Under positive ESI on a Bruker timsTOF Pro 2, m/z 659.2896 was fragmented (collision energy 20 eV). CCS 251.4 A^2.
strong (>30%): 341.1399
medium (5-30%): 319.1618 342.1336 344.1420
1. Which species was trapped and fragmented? [2M+Na]+
2. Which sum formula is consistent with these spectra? C16H22N4OS
3. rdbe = 8
